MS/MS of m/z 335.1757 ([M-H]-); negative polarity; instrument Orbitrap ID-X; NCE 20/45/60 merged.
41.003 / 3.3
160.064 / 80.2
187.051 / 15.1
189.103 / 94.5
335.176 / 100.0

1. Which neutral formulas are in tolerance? C18H28ClF3 (-0.6 ppm), C13H25F5N2O2 (-1.9 ppm), C21H24N2O2 (-2.4 ppm), C12H26FN6O2P (-2.7 ppm), C19H23F3N2 (+4.9 ppm); 16 CHNOPSFCl formulas within 5 ppm
2. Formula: C21H24N2O2
3. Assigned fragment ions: 189.103 C11H13N2O-; 187.051 C10H7N2O2-; 160.064 C9H8N2O-; 41.003 C2HO-
4. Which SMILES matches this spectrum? C(CCc1ccccc1)C(=O)Nc1ccc2c(c1)CCC(=O)N2CC
